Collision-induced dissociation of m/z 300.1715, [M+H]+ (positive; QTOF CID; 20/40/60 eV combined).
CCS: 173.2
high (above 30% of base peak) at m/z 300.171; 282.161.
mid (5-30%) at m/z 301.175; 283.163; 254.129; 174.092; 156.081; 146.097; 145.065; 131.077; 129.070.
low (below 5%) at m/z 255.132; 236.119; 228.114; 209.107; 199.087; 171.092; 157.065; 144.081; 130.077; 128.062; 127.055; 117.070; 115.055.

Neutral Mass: 299.1634
Precursor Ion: C17H22N3O2+
Fragments: 282.161 C17H20N3O+, 254.129 C15H16N3O+, 236.119 C15H14N3+, 228.114 C13H14N3O+, 199.087 C12H11N2O+
Neutral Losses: H2O (water) to 282.161
Formula: C17H21N3O2
Rdbe: 9
Groups: alcohol, aniline nitrogen, benzene ring, piperidine, pyrimidine
Name: 1-{5-[2-(hydroxymethyl)-4-methylphenyl]pyrimidin-2-yl}piperidin-3-ol
Smiles: Cc1ccc(-c2cnc(N3CCCC(O)C3)nc2)c(CO)c1
